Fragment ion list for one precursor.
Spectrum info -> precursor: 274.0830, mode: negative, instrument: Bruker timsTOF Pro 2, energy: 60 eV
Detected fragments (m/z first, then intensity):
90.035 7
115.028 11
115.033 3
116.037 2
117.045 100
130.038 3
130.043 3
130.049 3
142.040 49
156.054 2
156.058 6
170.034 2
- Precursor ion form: [M-H]-
- Which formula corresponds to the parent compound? C13H13N3O4
- Which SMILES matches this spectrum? C1(C(=O)O)CN(C(=O)c2cnn3ccccc23)CCO1
